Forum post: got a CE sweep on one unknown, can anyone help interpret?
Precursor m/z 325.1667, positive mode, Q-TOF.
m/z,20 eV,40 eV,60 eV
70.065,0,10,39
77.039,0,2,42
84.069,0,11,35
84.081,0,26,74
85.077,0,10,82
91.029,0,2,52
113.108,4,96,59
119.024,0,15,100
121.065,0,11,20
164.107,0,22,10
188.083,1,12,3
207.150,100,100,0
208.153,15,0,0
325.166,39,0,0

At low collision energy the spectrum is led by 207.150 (C12H19N2O+); at high energy, 119.024 (C6H3N2O+) takes over.
adduct	[M+H]+
fragments	207.150 C12H19N2O+, 188.083 C10H10N3O+, 164.107 C10H14NO+, 121.065 C8H9O+, 119.024 C6H3N2O+, 113.108 C6H13N2+, 91.029 C5H3N2+, 85.077 C4H9N2+
formula	C18H20N4O2
smiles	N#Cc1c[nH]c(C(=O)N2CCN(CCOc3ccccc3)CC2)c1
